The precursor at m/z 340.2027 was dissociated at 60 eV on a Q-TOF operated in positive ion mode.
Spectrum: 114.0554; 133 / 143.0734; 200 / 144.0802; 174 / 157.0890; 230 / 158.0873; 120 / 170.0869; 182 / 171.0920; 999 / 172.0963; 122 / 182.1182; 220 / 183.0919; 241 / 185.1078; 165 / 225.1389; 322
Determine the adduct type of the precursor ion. [M+H]+
Neutral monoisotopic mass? 339.1947
Ion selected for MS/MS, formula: C20H26N3O2+
Assign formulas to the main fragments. 225.1389 C15H17N2+, 183.0919 C12H11N2+, 171.0920 C11H11N2+
Assignment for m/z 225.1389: C15H17N2+
If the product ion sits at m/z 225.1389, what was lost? C5H9NO2
Chemical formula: C20H25N3O2
rdbe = 10
Which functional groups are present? amide; aniline nitrogen; benzene ring; pyridine; piperidine; morpholine
Translate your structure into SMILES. Cc1cc(N2CCC(C(=O)N3CCOCC3)CC2)c2ccccc2n1
